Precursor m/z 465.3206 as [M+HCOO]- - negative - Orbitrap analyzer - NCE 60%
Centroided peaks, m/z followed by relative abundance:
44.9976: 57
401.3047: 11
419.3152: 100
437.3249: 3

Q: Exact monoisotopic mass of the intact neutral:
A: 420.3240
Q: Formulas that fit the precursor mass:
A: C19H41FN6O3 (0.0 ppm), C20H45N4O3P (-1.3 ppm), C24H43F3O2 (+2.1 ppm), C26H44O4 (-3.7 ppm); 11 CHNOPSFCl formulas within 5 ppm
Q: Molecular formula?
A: C26H44O4
Q: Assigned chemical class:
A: Steroids and steroid derivatives / Bile acids, alcohols and derivatives
Q: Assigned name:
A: Obeticholic acid
Q: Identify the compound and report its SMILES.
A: CCC1C(O)C2C3CCC(C(C)CCC(=O)O)C3(C)CCC2C2(C)CCC(O)CC12
